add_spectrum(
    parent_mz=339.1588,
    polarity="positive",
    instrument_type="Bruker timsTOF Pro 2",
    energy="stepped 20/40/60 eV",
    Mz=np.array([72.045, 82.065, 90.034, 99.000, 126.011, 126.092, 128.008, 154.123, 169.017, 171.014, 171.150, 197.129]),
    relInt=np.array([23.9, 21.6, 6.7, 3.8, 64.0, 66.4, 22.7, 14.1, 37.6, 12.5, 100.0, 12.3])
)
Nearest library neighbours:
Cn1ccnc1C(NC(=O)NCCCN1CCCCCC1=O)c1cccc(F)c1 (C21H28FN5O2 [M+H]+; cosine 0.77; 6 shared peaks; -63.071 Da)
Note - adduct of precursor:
[M+H]+
Which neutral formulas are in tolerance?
C16H23ClN4O2 (+1.7 ppm), C8H21F3N6O5 (-3.0 ppm), C11H24Cl2N8 (+4.2 ppm), C12H21F3N6S (+4.4 ppm), C10H23F4N4O2P (+6.1 ppm); 53 CHNOPSFCl formulas within 10 ppm
Empirical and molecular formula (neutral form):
C16H23ClN4O2
Looking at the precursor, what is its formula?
C16H24ClN4O2+
SMILES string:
CN(C)C(=O)CC1CCN(C(=O)NCc2ccc(Cl)cn2)CC1
